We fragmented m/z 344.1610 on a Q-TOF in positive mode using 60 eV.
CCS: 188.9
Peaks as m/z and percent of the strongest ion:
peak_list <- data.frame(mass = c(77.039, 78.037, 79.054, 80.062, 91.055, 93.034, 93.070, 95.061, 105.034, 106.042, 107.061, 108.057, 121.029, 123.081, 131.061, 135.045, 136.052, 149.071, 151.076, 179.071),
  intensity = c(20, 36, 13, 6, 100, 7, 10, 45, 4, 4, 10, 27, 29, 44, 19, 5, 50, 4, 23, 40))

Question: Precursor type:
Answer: [M+H]+
Question: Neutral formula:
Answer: C18H21N3O4
Question: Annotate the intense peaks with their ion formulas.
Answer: 179.071 C10H11O3+; 151.076 C9H11O2+; 131.061 C8H7N2+; 123.081 C8H11O+; 107.061 C6H7N2+; 95.061 C5H7N2+; 91.055 C7H7+; 77.039 C6H5+
Question: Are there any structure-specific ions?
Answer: 135.045 = methylenedioxybenzyl or methoxybenzoyl; 105.034 = benzoyl; 77.039 = phenyl
Question: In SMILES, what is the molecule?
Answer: c1(C)c(OC)cc(C(=O)NCCC(=O)Nc2ccccn2)cc1OC
